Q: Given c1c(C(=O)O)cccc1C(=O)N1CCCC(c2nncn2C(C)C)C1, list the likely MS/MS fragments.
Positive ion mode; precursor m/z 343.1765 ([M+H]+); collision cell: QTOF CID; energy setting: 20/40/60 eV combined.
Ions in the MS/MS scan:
121.029 25 C7H5O2+
133.029 12 C8H5O2+
136.088 2 C7H10N3+
149.024 73 C8H5O3+
151.098 2 C7H11N4+
283.120 23 C15H15N4O2+
301.130 37 C15H17N4O3+
325.166 11 C18H21N4O2+
343.177 100 C18H23N4O3+
Ion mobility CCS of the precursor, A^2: 184.3
